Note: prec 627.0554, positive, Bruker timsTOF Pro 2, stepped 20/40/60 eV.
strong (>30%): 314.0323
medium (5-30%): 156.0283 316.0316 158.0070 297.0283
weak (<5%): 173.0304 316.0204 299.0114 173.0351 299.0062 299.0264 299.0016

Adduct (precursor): [2M+H]+
Neutral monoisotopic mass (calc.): 313.0243
MolecularFormula: C13H12FNO3S2
Formula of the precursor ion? C26H25F2N2O6S4+
Write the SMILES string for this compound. c1ccccc1S(=O)(=O)Nc1ccc(S(C)=O)c(F)c1
